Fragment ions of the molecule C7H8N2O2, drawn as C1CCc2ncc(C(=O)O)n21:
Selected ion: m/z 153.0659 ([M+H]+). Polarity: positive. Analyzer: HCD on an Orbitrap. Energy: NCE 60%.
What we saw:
-----
(53.038, 53)
(54.034, 23)
(80.049, 100)
(81.044, 71) "C4H5N2+"
(107.060, 56) "C6H7N2+"
(109.076, 62) "C6H9N2+"
(125.034, 41) "C5H5N2O2+"
(153.066, 70) "C7H9N2O2+"
-----
